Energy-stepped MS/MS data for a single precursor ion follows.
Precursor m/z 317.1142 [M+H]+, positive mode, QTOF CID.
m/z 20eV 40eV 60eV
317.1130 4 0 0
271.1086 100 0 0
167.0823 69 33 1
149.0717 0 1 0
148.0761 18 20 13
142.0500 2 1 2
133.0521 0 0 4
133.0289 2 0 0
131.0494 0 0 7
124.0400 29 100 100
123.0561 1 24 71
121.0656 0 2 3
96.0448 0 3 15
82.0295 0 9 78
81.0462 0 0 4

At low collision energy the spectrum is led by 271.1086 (C15H15N2O3+); at high energy, 124.0400 (C6H6NO2+) takes over.
fragments	271.1086 C15H15N2O3+, 167.0823 C8H11N2O2+, 148.0761 C9H10NO+, 124.0400 C6H6NO2+, 123.0561 C6H7N2O+, 96.0448 C5H6NO+, 82.0295 C4H4NO+
formula	C16H16N2O5
smiles	Cc1nc(C(=O)N2CCOc3ccccc3C2C(=O)O)c(C)o1
